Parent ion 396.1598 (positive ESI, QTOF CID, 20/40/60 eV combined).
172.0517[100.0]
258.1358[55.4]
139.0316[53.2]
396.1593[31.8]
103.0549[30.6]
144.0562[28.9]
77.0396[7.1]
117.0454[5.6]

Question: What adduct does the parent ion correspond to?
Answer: [M+H]+
Question: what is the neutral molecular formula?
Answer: C21H22ClN5O
Question: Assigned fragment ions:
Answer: 258.1358 C13H16N5O+, 144.0562 C8H6N3+, 139.0316 C8H8Cl+, 103.0549 C8H7+, 77.0396 C6H5+
Question: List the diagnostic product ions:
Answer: 77.0396 = phenyl
Question: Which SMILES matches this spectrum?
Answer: CC(c1ccccc1Cl)N1CCN(C(=O)c2ccc(-c3ncn[nH]3)cc2)CC1
